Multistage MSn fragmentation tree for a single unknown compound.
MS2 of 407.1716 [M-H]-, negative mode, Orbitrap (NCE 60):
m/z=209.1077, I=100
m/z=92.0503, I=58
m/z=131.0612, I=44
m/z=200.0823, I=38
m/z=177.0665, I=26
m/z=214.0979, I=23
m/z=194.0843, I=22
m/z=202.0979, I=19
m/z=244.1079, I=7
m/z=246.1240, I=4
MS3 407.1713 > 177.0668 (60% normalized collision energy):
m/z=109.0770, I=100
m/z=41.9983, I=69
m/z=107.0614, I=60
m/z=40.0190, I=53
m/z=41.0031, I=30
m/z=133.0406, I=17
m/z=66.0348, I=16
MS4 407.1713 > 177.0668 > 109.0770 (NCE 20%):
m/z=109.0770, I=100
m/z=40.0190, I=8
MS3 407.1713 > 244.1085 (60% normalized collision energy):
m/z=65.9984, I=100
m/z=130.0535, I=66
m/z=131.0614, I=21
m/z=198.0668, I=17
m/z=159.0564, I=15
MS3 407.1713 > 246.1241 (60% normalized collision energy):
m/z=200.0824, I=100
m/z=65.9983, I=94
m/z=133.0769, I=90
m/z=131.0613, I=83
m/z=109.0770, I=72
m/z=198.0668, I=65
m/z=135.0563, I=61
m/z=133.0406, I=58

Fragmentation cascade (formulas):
C22H23N4O4- -(C9H9NO2)-> C13H14N3O2-
C22H23N4O4- -(C9H7NO2)-> C13H16N3O2-
FORMULA	C22H24N4O4
SMILES	Cc1cc(C(C)Nc2ccccc2C(=O)O)c2nc(N3CCOCC3)cc(=O)n2c1
